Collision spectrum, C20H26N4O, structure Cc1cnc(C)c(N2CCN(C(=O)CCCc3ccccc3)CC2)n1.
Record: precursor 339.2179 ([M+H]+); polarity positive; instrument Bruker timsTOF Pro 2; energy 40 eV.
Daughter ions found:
strong (>30%): 91.0545 150.1031 193.1451
medium (5-30%): 109.0767 129.0702 147.0808 216.1385
weak (<5%): 107.0609 123.0920 124.0876 176.1183 191.1293
Collision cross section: 174.5
